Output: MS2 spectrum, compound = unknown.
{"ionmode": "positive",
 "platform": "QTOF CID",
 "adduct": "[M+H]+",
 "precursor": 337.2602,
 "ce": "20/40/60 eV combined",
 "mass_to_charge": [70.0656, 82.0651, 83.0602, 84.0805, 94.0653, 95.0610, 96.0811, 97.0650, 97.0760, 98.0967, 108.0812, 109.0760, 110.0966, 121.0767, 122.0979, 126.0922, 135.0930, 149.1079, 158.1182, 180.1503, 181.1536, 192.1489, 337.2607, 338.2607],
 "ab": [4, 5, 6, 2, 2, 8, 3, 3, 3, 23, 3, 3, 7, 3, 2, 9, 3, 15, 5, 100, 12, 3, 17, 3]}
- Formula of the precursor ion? C18H33N4O2+
- Peak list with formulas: 180.1503 C10H18N3+; 149.1079 C9H13N2+; 98.0967 C6H12N+
- Identify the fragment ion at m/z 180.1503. C10H18N3+
- m/z 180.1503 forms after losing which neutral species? C8H15NO2
- Formula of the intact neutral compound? C18H32N4O2
- Calc. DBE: 5
- Groups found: methoxy, secondary amine, tertiary amine, piperidine, imidazole
- Enter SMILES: COC1(CNCC2CCCN(C)C2c2cncn2C)CCOCC1
